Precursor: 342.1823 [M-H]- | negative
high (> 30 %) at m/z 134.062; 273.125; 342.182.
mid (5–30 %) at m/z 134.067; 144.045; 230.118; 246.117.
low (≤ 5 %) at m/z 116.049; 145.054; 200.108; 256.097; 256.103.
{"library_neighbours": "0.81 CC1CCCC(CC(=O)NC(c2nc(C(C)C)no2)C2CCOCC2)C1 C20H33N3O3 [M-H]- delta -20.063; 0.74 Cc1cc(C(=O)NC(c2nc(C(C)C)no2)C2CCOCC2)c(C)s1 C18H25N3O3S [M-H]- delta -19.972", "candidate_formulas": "C19H25N3O3 (0.0 ppm), C11H30ClN7OS (-7.4 ppm), C15H21N9O (+7.8 ppm); 38 CHNOPSFCl formulas within 10 ppm", "formula": "C19H25N3O3", "fragments": "230.118 C14H16NO2-, 200.108 C13H14NO-, 144.045 C9H6NO-, 134.062 C8H8NO-", "smiles": "Cc1ccccc1C(=O)NC(c1nc(C(C)C)no1)C1CCOCC1", "instrument": "Bruker timsTOF Pro 2", "collision_energy": "stepped 20/40/60 eV", "ccs": "190.7"}
